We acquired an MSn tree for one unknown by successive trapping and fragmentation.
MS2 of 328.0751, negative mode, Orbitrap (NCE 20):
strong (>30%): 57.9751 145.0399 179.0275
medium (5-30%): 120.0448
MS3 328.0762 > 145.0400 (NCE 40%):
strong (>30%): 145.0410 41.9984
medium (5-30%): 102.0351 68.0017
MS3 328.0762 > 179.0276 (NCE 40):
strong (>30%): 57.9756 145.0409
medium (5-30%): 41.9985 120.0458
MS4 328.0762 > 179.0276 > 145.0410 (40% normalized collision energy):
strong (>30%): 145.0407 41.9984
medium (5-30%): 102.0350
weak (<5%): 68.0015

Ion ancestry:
C16H14N3O3S- -(C8H9NO2S)-> C8H5N2O-
C16H14N3O3S- -(C8H7NO2)-> C8H7N2OS- -(H2S)-> C8H5N2O-
Precursor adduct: [M-H]-. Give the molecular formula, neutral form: C16H15N3O3S. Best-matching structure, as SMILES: COc1cccc(NC(=O)NC(=S)NC(=O)c2ccccc2)c1.
